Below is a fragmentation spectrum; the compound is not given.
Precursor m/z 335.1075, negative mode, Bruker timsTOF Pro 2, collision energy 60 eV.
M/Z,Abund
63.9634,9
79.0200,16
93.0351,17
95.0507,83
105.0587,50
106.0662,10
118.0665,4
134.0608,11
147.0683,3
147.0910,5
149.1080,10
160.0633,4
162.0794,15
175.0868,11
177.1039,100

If [M-H]- is correct, the neutral compound is 335.1075 + 1.0073 = 336.1148 Da.
Formula: C16H20N2O4S, +1.2 ppm, RDBE 8 (one of 76 candidates at 10 ppm).
Annotated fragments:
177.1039 C10H13N2O-, loss of C6H6O3S
105.0587 C7H7N-, loss of C9H12NO4S
95.0507 C6H7O-, loss of C10H12N2O3S
93.0351 C6H5O-, loss of C10H14N2O3S
79.0200 C5H3O-, loss of C11H16N2O3S
Record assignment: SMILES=Cc1cc(S(=O)(=O)Nc2cc(C(=O)N(C)C)ccc2C)c(C)o1; formula=C16H20N2O4S
